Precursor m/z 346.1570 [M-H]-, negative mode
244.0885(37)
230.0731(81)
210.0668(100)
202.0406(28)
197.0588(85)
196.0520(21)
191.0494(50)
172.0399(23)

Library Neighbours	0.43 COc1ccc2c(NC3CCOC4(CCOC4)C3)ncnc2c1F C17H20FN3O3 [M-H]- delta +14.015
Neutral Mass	347.1645
Formula	C18H22FN3O3
Fragments	230.0731 C12H9FN3O-, 210.0668 C12H8N3O-, 197.0588 C11H7N3O-, 196.0520 C11H6N3O-
Class	Quinoline carboxylic acids
Smiles	CCn1cc(C(=O)O)c(=O)c2c(N)c(F)c(NC3CCCCC3)cc21
Instrument	Orbitrap ID-X
Collision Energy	60% (normalized)
